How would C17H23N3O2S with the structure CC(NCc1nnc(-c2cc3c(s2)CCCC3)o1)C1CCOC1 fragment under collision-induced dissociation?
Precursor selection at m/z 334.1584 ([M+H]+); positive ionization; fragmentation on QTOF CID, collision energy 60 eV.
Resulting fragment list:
93.070 / 3
97.011 / 3
103.055 / 4
118.065 / 2
122.006 / 2
135.014 / 19
136.022 / 5
137.043 / 6
138.001 / 8
152.053 / 3
163.046 / 5
164.053 / 12
165.038 / 100
179.064 / 3
180.048 / 5
207.060 / 10
Ion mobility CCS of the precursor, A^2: 182.7
